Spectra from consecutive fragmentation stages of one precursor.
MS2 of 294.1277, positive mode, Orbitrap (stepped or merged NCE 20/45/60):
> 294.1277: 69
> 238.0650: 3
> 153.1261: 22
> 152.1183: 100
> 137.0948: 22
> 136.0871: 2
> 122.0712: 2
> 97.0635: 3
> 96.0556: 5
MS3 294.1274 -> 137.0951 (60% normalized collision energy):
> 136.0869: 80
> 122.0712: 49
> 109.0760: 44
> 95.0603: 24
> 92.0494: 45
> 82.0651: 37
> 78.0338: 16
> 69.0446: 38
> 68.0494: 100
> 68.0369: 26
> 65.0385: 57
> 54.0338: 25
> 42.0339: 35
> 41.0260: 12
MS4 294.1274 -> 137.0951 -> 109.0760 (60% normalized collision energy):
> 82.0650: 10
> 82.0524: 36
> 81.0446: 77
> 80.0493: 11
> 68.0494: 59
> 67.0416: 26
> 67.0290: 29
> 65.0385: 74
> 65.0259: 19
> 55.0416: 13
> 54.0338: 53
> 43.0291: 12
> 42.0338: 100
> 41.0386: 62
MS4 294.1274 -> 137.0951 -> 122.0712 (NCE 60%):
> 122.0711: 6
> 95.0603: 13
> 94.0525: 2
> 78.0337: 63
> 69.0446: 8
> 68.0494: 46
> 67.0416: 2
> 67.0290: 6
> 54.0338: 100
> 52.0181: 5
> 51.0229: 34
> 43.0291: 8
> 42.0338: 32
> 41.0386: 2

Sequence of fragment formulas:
C14H20N3O2S+ -(C7H9O2S)-> C7H11N3+ -(CH2N)-> C6H9N2+
C14H20N3O2S+ -(C7H9O2S)-> C7H11N3+ -(CH3)-> C6H8N3+
Question: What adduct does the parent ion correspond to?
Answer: [M+H]+
Question: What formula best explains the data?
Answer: C14H19N3O2S
Question: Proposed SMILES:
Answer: Cn1nc(C(C)(C)C)cc1NS(=O)(=O)c1ccccc1
